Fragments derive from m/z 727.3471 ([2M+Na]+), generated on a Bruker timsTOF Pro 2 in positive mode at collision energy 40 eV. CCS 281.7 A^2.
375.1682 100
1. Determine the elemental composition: C21H24N2O3
2. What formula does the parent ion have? C42H48N4NaO6+
3. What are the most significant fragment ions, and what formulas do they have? 375.1682 C21H24N2NaO3+
4. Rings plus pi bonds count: 11
